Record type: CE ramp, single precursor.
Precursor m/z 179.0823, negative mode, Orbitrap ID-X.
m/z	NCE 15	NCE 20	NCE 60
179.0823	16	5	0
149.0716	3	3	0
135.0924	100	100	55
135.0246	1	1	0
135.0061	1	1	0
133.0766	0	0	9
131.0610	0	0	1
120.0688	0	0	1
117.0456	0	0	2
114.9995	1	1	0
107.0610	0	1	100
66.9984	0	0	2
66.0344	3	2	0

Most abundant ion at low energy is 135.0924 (C8H11N2-); at high energy it is 107.0610 (C6H7N2-).
Q: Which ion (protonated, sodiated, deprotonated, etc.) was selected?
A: [M-H]-
Q: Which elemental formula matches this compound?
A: C9H12N2O2
Q: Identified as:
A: 2-(4,5,6,7-tetrahydro-1H-indazol-3-yl)acetic acid
Q: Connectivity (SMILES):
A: O=C(O)Cc1n[nH]c2c1CCCC2
